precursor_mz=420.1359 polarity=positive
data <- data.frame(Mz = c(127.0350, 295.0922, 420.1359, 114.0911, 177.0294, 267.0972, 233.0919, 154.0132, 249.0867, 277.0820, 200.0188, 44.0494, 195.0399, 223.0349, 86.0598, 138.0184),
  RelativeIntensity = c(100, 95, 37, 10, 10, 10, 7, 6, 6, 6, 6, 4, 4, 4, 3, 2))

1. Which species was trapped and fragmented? [M+H]+
2. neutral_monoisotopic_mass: 419.1293
3. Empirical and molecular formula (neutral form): C20H19F2N3O5
4. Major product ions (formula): 277.0820 C13H13N2O5+, 249.0867 C12H13N2O4+, 233.0919 C12H13N2O3+, 177.0294 C8H5N2O3+, 114.0911 C6H12NO+
5. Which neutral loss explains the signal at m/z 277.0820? C7H7F2N
6. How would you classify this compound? Pyridines and derivatives / Pyridinecarboxylic acids and derivatives
7. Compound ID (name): Dolutegravir
8. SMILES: CC1CCOC2Cn3cc(C(=O)NCc4ccc(F)cc4F)c(=O)c(O)c3C(=O)N12
9. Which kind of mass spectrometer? Orbitrap ID-X
10. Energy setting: stepped or merged NCE 20/45/60
